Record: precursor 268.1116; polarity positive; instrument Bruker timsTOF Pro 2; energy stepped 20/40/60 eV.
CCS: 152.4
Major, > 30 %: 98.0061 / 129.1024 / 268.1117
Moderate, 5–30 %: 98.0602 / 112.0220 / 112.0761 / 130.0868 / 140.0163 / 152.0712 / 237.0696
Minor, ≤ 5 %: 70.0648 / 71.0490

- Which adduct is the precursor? [M+H]+
- Formula: C12H17N3O2S
- SMILES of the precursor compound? CN1CC(NC(=O)CCc2cncs2)CCC1=O
- So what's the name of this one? N-(1-methyl-6-oxopiperidin-3-yl)-3-(1,3-thiazol-5-yl)propanamide
